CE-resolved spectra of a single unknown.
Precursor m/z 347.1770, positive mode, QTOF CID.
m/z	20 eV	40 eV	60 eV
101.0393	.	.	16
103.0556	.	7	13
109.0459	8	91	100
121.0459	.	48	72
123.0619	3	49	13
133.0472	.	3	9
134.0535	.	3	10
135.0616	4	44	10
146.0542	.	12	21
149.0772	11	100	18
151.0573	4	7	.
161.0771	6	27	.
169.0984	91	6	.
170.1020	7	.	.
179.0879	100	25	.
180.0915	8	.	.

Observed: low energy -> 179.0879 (C11H12FO+) base peak; high energy -> 109.0459 (C7H6F+) base peak.
1. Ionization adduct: [M+H]+
2. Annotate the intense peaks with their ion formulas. 179.0879 C11H12FO+, 161.0771 C11H10F+, 149.0772 C10H10F+, 146.0542 C10H7F+, 135.0616 C9H8F+, 123.0619 C8H8F+, 121.0459 C8H6F+, 109.0459 C7H6F+
3. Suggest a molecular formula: C19H23FN2O3
4. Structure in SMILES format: O=C(NC1(c2ccc(F)cc2)CCOCC1)C1CC(=O)N(C2CC2)C1
